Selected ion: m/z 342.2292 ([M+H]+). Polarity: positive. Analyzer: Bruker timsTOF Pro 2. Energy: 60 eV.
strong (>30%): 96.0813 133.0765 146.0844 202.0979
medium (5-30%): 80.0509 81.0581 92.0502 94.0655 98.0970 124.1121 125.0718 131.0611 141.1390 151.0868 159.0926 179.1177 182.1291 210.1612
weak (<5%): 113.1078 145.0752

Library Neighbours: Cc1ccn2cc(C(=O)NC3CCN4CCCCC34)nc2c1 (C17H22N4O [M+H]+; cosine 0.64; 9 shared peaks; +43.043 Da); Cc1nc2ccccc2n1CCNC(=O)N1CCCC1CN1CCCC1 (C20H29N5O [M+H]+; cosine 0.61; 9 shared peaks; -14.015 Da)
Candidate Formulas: C19H27N5O (+1.1 ppm), C14H27F4N5 (+4.9 ppm), C13H32ClN5O3 (+7.5 ppm); 19 CHNOPSFCl formulas within 10 ppm
Formula: C19H27N5O
Rdbe: 9
Smiles: Cc1nc2ccccc2n1CCNC(=O)N1CCC2CCC(C1)N2C
